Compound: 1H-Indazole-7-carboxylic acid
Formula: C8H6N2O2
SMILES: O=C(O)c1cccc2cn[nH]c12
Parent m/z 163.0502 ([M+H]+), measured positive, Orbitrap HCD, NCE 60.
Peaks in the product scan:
* 63.023[9.4]
* 64.018[3.0]
* 81.033[16.2]
* 90.033[100.0]
* 108.044[4.0]
* 117.044[25.0]
* 163.050[3.5]
